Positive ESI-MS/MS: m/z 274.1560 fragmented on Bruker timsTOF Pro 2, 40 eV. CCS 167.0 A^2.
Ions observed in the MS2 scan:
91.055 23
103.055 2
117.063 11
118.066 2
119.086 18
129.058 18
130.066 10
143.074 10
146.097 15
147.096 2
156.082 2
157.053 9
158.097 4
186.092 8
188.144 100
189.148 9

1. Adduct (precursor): [M+H]+
2. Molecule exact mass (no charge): 273.1477
3. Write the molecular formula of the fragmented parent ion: C15H20N3O2+
4. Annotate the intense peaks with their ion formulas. 119.086 C9H11+, 91.055 C7H7+
5. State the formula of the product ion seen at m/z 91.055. C7H7+
6. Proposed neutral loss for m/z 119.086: C6H9N3O2
7. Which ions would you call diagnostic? 91.055 = benzyl/tropylium
8. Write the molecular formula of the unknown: C15H19N3O2
9. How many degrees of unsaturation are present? 8
10. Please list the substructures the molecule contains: carboxylic acid, benzene ring
11. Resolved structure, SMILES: CCCc1c(C(=O)O)nnn1-c1cccc(C(C)C)c1
